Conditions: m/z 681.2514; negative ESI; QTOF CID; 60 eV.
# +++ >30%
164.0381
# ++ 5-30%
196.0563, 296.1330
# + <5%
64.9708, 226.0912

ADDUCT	[2M-H]-
NEUTRAL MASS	341.1297
FORMULA	C16H23NO5S
FRAGMENTS	296.1330 C15H22NO3S-, 226.0912 C11H16NO2S-, 196.0563 C10H12O2S-, 164.0381 C5H10NO3S-
GROUPS	carboxylic acid; sulfonamide; benzene ring
NAME	2-{2,4,6-trimethyl-3-[methyl(oxolan-3-yl)sulfamoyl]phenyl}acetic acid
SMILES	Cc1c(CC(=O)O)c(C)cc(C)c1S(=O)(=O)N(C)C1CCOC1
